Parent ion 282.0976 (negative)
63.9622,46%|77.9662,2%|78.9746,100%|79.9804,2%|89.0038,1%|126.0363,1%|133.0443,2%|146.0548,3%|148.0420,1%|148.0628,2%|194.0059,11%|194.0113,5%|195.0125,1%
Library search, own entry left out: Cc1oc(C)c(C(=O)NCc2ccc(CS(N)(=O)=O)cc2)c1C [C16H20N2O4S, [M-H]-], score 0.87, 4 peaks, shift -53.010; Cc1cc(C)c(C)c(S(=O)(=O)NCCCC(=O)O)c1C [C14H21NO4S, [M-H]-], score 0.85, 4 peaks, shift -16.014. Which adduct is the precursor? [M-H]-. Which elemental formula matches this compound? C14H18FNO2S. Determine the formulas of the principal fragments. 78.9746 HNO2S-, 63.9622 O2S-. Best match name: N-(5-fluoro-2,3-dihydro-1H-inden-1-yl)-1-(1-methylcyclopropyl)methanesulfonamide. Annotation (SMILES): c1cc2c(cc1F)CCC2NS(=O)(=O)CC1(C)CC1. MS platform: Bruker timsTOF Pro 2. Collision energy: 60 eV. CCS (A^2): 164.3.
